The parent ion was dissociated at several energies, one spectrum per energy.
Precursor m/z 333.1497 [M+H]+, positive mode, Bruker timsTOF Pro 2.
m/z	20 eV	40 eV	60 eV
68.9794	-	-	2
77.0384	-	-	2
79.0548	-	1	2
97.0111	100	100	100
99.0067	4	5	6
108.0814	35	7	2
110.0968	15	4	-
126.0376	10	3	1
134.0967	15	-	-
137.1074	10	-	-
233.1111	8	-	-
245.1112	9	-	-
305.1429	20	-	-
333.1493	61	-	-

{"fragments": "110.0968 C7H12N+; 108.0814 C7H10N+; 97.0111 C5H5S+", "formula": "C15H20N6OS", "smiles": "O=C(Cn1cnnn1)N(Cc1ccsc1)C1CC12CCNCC2"}
